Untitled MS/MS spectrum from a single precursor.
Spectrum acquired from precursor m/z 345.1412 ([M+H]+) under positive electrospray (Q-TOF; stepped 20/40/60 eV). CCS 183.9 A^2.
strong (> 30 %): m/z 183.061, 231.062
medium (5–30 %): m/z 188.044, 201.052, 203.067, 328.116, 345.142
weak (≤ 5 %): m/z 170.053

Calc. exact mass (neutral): 344.1336. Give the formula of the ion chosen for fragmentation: C19H19F2N2O2+. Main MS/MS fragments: 328.116 C19H16F2NO2+; 231.062 C14H9F2O+; 203.067 C13H9F2+; 201.052 C13H7F2+; 188.044 C12H6F2+. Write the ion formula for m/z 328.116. C19H16F2NO2+. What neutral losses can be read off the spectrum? H3N (ammonia) to 328.116. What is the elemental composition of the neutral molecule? C19H18F2N2O2. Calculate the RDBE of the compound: 11. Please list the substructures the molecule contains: amide, benzene ring, pyrrolidine, aryl fluoride. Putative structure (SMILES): c1c(C(=O)N2CCC(C(N)=O)C2)ccc(-c2ccc(F)cc2C)c1F.
